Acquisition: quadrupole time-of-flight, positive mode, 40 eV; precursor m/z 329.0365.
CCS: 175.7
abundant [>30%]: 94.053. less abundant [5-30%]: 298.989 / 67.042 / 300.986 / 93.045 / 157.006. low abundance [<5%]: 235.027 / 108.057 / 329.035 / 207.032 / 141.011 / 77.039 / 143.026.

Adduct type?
[M+H]+
Based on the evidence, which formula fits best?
C13H13ClN2O4S
What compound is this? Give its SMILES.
O(C)c1cc(S(=O)(=O)Nc2cccnc2)c(OC)cc1Cl
